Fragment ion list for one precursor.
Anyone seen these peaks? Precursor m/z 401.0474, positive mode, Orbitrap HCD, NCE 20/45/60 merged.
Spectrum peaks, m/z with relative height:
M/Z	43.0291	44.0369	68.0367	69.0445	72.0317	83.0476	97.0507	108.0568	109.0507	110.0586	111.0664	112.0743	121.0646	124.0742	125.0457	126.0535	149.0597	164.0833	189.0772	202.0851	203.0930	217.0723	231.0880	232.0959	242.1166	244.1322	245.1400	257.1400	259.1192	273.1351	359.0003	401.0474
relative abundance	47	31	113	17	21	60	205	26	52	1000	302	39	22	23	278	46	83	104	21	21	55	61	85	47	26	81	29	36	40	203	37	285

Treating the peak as [M+H]+ leaves a neutral of 401.0474 - 1.0073 = 400.0401 Da.
Elemental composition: C14H17IN4O2, +1.2 ppm, RDBE 8.
Annotated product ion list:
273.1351 C14H17N4O2+, loss of hydrogen iodide (HI)
244.1322 C13H16N4O+, loss of CH2IO
231.0880 C11H11N4O2+, loss of C3H7I
164.0833 C10H12O2+, loss of C4H6IN4
125.0457 C4H5N4O+, loss of C10H13IO
111.0664 C4H7N4+, loss of C10H11IO2
110.0586 C4H6N4+, loss of C10H12IO2
97.0507 C3H5N4+, loss of C11H13IO2
83.0476 C3H5N3+, loss of C11H13INO2
Structural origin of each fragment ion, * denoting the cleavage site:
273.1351 *c1cc(Oc2cnc(N)nc2N)c(C(C)C)cc1OC
244.1322 *c1cc(Oc2cnc(N)nc2N)c(C(C)C)cc1*
231.0880 *c1cc(Oc2cnc(N)nc2N)c(*)cc1OC
164.0833 *Oc1cc(*)c(OC)cc1C(C)C
With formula C14H17IN4O2, the structure that explains the spectrum is COc1cc(C(C)C)c(Oc2cnc(N)nc2N)cc1I.
